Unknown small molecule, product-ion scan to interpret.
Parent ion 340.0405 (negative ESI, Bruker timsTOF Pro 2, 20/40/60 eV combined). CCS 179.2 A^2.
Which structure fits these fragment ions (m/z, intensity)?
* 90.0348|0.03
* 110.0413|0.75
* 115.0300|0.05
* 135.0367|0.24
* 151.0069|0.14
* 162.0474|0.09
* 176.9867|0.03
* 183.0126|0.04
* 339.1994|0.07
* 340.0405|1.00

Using [M-H]-, the arithmetic 340.0405 + 1.0073 gives 341.0478 Da for M.
10 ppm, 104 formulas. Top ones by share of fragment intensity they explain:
C16H9ClFN5O -0.6 ppm, 95%
C9H8F5N7S -1.3 ppm, 95%
C8H11Cl2F2N9 -1.4 ppm, 95%
C16H11N3O4S +2.2 ppm, 95%
C11H9ClF5N5 +3.3 ppm, 95%
Tie-break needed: C16H9ClFN5O = C9H8F5N7S on fragment coverage. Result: C16H9ClFN5O (-0.6 ppm, RDBE 14).
Product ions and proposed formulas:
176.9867 C8H2ClN2O-, loss of C8H6FN3
162.0474 C8H5FN3-, loss of C8H3ClN2O
151.0069 C7H4ClN2-, loss of C9H4FN3O
115.0300 C7H3N2-, loss of C9H5ClFN3O
Formula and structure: C16H9ClFN5O; N#Cc1ccc(NC(=O)c2cnn(-c3ccc(F)cc3)n2)cc1Cl
